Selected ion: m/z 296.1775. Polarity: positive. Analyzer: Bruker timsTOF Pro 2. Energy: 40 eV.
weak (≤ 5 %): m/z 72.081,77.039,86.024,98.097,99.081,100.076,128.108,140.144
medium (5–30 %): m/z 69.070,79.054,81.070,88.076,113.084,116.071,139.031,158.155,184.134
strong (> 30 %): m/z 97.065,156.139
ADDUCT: [M+H]+
NEUTRAL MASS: 295.1696
PRECURSOR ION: C15H23FN3O2+
FORMULA: C15H22FN3O2
RDBE: 6
GROUPS: urea; pyridine; aryl fluoride
SMILES: CCCN(CC1CCCCO1)C(=O)Nc1ccncc1F
NAME: 1-(3-fluoropyridin-4-yl)-3-[(oxan-2-yl)methyl]-3-propylurea
